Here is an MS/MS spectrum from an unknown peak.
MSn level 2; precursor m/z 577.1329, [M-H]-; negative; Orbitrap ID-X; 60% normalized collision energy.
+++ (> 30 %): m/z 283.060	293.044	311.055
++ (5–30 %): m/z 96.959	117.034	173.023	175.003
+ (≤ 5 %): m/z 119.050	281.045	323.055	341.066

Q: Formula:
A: C30H26O12
Q: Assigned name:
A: Vitexin 2''-O-p-coumarate
Q: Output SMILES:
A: c1(-c2ccc(O)cc2)cc(=O)c2c(O)cc(O)c(C3OC(CO)C(O)C(O)C3OC(=O)C=Cc3ccc(O)cc3)c2o1
Q: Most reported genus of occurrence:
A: Trigonella
